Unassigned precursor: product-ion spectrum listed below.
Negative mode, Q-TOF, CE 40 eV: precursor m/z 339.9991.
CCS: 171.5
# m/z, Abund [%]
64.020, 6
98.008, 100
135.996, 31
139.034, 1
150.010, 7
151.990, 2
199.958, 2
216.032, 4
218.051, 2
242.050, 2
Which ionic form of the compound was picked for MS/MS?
[M-H]-
Candidate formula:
C13H12ClN3O2S2
Which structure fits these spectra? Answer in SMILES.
Cc1cnc(C(C)NS(=O)(=O)c2cc(Cl)ccc2C#N)s1
Identify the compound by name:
5-chloro-2-cyano-N-[1-(5-methyl-1,3-thiazol-2-yl)ethyl]benzene-1-sulfonamide
